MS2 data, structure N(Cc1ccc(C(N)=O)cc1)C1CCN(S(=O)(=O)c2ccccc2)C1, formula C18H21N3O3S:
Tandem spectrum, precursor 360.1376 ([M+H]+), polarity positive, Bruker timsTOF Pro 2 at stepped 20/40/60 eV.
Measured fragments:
strong (>30%): 106.0657 134.0606 360.1384
medium (5-30%): 77.0394 343.1119
weak (<5%): 79.0550 83.0611 105.0577
